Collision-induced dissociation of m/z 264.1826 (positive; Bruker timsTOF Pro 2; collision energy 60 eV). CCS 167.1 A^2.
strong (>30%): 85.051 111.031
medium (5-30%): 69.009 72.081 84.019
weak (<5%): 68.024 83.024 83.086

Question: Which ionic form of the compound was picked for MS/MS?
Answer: [M+H]+
Question: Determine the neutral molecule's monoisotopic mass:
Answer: 263.1746
Question: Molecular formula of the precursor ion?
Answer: C13H22N5O+
Question: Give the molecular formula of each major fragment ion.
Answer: 111.031 C3H3N4O+; 85.051 C2H5N4+; 72.081 C4H10N+; 69.009 C2HN2O+
Question: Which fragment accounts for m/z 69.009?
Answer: C2HN2O+
Question: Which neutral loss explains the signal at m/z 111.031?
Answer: C10H19N
Question: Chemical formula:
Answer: C13H21N5O
Question: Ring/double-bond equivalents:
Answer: 6
Question: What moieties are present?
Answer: urea
Question: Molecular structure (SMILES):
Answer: CC1CC1NC(=O)Nc1ncn(C2CCCCC2)n1
